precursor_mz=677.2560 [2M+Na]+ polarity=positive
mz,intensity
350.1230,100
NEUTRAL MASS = 327.1331
FORMULA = C16H17N5O3
PRECURSOR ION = C32H34N10NaO6+
INSTRUMENT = Bruker timsTOF Pro 2
COLLISION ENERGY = 40 eV
CCS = 235.9
